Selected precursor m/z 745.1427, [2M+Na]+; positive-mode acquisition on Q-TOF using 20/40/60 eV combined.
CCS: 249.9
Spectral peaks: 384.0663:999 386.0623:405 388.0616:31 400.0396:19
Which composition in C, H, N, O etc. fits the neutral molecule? C16H16ClN5OS
